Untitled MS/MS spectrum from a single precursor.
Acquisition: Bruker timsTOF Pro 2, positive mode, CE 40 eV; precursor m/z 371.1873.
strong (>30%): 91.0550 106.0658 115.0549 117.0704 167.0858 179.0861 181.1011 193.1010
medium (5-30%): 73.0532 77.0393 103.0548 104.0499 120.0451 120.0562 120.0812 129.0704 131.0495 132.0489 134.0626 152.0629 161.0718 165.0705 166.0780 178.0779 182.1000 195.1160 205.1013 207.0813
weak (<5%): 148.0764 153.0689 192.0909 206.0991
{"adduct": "[M+H]+", "formula": "C23H22N4O", "smiles": "O=C(Cn1nnc2ccccc21)NCCC(c1ccccc1)c1ccccc1"}
